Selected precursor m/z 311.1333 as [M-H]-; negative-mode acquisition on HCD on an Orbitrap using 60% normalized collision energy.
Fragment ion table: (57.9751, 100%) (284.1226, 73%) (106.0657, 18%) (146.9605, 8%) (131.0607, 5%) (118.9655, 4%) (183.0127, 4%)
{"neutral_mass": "312.1409", "candidate_formulas": "C17H20N4S (-0.9 ppm), C11H19F3N4O3 (-1.1 ppm), C19H21ClN2 (+4.0 ppm), C14H27ClFO2P (-5.0 ppm); 16 CHNOPSFCl formulas within 5 ppm", "formula": "C17H20N4S", "precursor_ion": "C17H19N4S-", "smiles": "Cc1cccc(NC2=NC(=S)N(CC#N)C23CCCCC3)c1", "name": "{4-[(3-methylphenyl)imino]-2-thioxo-1,3-diazaspiro[4.5]dec-1-yl}acetonitrile"}
